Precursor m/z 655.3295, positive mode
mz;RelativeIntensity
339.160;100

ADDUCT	[2M+Na]+
NEUTRAL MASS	316.1699
FORMULA	C17H21FN4O
PRECURSOR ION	C34H42F2N8NaO2+
INSTRUMENT	Bruker timsTOF Pro 2
COLLISION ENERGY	20 eV
CCS	244.8
